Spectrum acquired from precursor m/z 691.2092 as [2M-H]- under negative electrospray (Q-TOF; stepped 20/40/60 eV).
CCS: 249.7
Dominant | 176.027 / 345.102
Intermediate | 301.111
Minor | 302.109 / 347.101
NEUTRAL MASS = 346.1084
PRECURSOR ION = C36H37Cl2N4O6-
FRAGMENTS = 345.102 C18H18ClN2O3-, 301.111 C17H18ClN2O-, 176.027 C10H7ClN-
FORMULA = C18H19ClN2O3
RDBE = 10
GROUPS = carboxylic acid; amide; benzene ring; pyridine; piperidine; aryl chloride
SMILES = Cc1ccc2cc(Cl)cc(C(=O)N3CCCCC3CC(=O)O)c2n1
